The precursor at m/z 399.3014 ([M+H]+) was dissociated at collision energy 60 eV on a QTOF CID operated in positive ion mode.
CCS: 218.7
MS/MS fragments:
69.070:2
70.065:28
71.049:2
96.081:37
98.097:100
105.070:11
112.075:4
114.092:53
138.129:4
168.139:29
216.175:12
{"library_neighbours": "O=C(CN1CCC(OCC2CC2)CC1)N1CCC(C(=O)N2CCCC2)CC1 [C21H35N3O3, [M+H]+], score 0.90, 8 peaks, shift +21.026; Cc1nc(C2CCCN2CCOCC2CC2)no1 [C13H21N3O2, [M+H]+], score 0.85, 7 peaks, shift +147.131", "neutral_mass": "398.2933", "formula": "C25H38N2O2", "fragments": "168.139 C10H18NO+, 114.092 C6H12NO+, 98.097 C6H12N+, 96.081 C6H10N+, 70.065 C4H8N+", "smiles": "c1cc(C)ccc1CCC1CCN(C(=O)CN2CCC(OC3CCC3)CC2)CC1", "name": "2-(4-cyclobutoxypiperidin-1-yl)-1-{4-[2-(4-methylphenyl)ethyl]piperidin-1-yl}ethan-1-one"}
